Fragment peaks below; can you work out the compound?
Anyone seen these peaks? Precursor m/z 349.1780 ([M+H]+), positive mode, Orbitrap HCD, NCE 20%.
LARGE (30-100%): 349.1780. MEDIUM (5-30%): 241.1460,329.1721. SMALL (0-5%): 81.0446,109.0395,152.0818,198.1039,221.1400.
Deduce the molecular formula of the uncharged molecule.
C16H21FN6O2
In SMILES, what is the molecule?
CC(C)c1nc(N2CCN(C(=O)Cn3cccn3)CC2)[nH]c(=O)c1F
Name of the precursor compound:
5-fluoro-6-(propan-2-yl)-2-{4-[2-(1H-pyrazol-1-yl)acetyl]piperazin-1-yl}-3,4-dihydropyrimidin-4-one
